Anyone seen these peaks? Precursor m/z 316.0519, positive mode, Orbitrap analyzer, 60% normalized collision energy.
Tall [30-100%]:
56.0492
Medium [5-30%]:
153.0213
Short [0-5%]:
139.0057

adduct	[M+H]+
formula	C12H14ClN3O3S
fragments	153.0213 C7H6ClN2+; 56.0492 C3H6N+
groups	sulfone, primary amine, benzene ring, aryl chloride
smiles	CS(=O)(=O)CCC(N)c1nc(-c2ccc(Cl)cc2)no1
